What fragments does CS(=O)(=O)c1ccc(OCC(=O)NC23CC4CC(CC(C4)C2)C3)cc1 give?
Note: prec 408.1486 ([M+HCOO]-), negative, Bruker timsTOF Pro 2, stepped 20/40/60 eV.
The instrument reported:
productMz = { 92.026, 108.021, 155.988, 171.012, 362.142 };
height = { 3, 6, 8, 95, 100 };
CCS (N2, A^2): 201.2
